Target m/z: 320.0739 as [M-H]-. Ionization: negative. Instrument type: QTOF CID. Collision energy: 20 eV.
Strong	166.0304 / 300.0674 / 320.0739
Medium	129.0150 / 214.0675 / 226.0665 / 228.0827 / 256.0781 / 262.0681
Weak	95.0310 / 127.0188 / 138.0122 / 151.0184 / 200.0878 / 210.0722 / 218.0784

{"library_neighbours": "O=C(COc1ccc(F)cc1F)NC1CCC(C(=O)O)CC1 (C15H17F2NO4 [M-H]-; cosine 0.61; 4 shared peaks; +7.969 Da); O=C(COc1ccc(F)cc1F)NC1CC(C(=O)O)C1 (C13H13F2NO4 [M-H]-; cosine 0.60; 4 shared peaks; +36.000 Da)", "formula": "C16H13F2NO4", "fragments": "300.0674 C16H11FNO4-; 256.0781 C15H11FNO2-; 228.0827 C14H11FNO-; 226.0665 C14H9FNO-; 166.0304 C8H5FNO2-", "name": "3-{[2-(2,4-difluorophenoxy)acetamido]methyl}benzoic acid", "smiles": "O=C(COc1ccc(F)cc1F)NCc1cccc(C(=O)O)c1"}
